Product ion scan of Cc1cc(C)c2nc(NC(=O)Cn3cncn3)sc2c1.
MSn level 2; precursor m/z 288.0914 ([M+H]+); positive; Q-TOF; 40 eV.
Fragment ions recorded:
above 30% of base peak: 164.0509, 179.0644 [C9H11N2S+], 191.0644 [C10H11N2S+] | 5-30%: 110.0354 [C4H4N3O+], 163.0456 [C9H9NS+], 189.0476 [C10H9N2S+], 193.0603, 205.0431 [C10H9N2OS+]
